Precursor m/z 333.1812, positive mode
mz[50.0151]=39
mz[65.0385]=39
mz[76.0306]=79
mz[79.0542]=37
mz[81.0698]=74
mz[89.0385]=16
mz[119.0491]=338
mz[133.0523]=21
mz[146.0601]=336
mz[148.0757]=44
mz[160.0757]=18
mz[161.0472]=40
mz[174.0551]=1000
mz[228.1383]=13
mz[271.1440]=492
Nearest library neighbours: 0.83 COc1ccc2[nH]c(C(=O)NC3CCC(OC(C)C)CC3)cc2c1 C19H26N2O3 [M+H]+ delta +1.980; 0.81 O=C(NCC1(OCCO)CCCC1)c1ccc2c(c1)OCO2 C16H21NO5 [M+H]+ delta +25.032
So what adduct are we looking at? [M+H]+
Chemical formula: C18H24N2O4
The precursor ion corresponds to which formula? C18H25N2O4+
Peak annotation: 271.1440 C16H19N2O2+; 174.0551 C10H8NO2+; 148.0757 C9H10NO+; 146.0601 C9H8NO+; 81.0698 C6H9+
Report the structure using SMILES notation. COc1ccc2cc(C(=O)NCC3(OCCO)CCCC3)[nH]c2c1
Library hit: N-((1-(2-hydroxyethoxy)cyclopentyl)methyl)-6-methoxy-1H-indole-2-carboxamide
MS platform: Orbitrap ID-X, MSn scans merged into one pseudo-MS2
Collision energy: stepped or merged NCE 15/20/40/60
